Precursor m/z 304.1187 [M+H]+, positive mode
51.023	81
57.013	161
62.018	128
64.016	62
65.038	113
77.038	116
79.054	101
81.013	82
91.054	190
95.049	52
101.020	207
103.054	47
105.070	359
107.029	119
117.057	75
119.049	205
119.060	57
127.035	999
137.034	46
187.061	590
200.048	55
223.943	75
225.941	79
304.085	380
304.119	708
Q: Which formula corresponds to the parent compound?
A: C17H13N5O
Q: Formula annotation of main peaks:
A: 119.060 C7H7N2+, 91.054 C7H7+, 79.054 C6H7+, 77.038 C6H5+
Q: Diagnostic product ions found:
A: 77.038 = phenyl
Q: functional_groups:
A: benzene ring, pyridine, pyrazole
Q: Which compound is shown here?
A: 5-[5-(4-METHYLPHENYL)-1,2,4-OXADIAZOL-3-YL]-2-(1H-PYRAZOL-1-YL)PYRIDINE
Q: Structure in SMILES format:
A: Cc1ccc(-c2nc(-c3ccc(-n4cccn4)nc3)no2)cc1
Q: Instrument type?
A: Orbitrap ID-X, MSn scans merged into one pseudo-MS2
Q: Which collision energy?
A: merged NCE 20/40/45/60
